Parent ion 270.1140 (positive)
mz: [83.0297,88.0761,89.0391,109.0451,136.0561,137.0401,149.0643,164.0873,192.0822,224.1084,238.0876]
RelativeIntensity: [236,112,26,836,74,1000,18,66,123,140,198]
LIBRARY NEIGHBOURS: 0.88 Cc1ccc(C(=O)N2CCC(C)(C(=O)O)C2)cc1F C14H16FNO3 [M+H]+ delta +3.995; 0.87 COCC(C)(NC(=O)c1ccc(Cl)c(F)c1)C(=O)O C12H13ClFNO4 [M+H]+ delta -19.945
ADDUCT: [M+H]+
FORMULA: C13H16FNO4
NEUTRAL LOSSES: CH4O (methanol) to 238.0876
DIAGNOSTIC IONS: 109.0451 = fluorobenzyl
SMILES: COCC(C)(NC(=O)c1cc(C)cc(F)c1)C(=O)O
INSTRUMENT: Bruker timsTOF Pro 2
COLLISION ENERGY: 20/40/60 eV combined
CCS: 160.6
